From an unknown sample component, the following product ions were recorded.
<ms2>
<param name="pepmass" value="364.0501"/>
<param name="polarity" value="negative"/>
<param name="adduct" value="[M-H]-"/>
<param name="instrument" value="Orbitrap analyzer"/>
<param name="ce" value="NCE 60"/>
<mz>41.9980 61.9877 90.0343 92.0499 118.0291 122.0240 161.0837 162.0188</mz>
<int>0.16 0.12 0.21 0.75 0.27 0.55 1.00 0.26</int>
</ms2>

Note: [M-H]- assumed; M = 364.0501 + 1.0073 = 365.0574 Da.
Mass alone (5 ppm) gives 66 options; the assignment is C18H17Cl2NO3, error -3.2 ppm, RDBE 10.
Main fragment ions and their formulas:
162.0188 C8H4NO3-, loss of C10H12Cl2
161.0837 C10H11NO-, loss of C8H5Cl2O2
118.0291 C7H4NO-, loss of C11H12Cl2O2
92.0499 C6H6N-, loss of C12H10Cl2O3
90.0343 C6H4N-, loss of C12H12Cl2O3
41.9980 CNO-, loss of C17H16Cl2O2; cyanate
These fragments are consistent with 3,4-dichlorobenzyl 3-(isobutyrylamino)benzoate, C18H17Cl2NO3 (CC(C)C(=O)Nc1cccc(C(=O)OCc2ccc(Cl)c(Cl)c2)c1).
